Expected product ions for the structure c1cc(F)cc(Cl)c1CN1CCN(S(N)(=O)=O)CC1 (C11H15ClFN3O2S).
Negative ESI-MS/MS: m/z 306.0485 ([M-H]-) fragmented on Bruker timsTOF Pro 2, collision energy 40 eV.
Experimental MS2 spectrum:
77.9646:40[NO2S-] 78.9733:100[HNO2S-] 79.9814:27[H2NO2S-] 306.0460:9[C11H14ClFN3O2S-]
CCS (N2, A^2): 172.7
